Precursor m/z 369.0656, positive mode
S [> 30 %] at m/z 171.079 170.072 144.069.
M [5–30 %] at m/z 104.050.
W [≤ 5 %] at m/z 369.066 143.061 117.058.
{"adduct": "[M+H]+", "neutral_mass": "368.0579", "formula": "C17H12N4O4S", "fragments": "170.072 C10H8N3+", "smiles": "c1(-c2ccccc2)ncc(NS(=O)(=O)c2ccc3[nH]c(=O)oc3c2)cn1", "instrument": "Bruker timsTOF Pro 2", "collision_energy": "40 eV", "ccs": "190.7"}
